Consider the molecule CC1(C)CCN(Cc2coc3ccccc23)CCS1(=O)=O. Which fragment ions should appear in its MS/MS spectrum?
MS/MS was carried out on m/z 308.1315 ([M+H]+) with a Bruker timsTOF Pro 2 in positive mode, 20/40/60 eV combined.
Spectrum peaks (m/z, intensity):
strong (>30%): 131.050 [C9H7O+]
medium (5-30%): 77.039 [C6H5+] 103.055 [C8H7+] 308.132 [C16H22NO3S+]
